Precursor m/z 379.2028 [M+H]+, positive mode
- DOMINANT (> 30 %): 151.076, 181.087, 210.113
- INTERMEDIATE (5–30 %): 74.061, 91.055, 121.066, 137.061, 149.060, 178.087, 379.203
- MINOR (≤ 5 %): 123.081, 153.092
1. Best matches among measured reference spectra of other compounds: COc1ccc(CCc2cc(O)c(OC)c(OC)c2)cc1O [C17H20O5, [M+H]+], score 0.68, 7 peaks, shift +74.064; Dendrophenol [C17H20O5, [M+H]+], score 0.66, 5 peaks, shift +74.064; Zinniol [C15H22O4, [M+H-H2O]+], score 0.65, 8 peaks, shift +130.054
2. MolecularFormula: C23H26N2O3
3. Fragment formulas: 210.113 C11H16NO3+, 181.087 C10H13O3+, 178.087 C10H12NO2+, 151.076 C9H11O2+, 149.060 C9H9O2+, 137.061 C8H9O2+, 121.066 C8H9O+, 91.055 C7H7+
4. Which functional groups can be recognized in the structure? methoxy; tertiary amine; benzene ring; indole
5. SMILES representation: COCOc1ccc(OC)cc1CN1CC=C(c2c[nH]c3ccccc23)CC1
6. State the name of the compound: 3-(1-{[5-methoxy-2-(methoxymethoxy)phenyl]methyl}-1,2,3,6-tetrahydropyridin-4-yl)-1H-indole
7. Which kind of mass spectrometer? Bruker timsTOF Pro 2
8. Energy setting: stepped 20/40/60 eV
9. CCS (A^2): 193.2
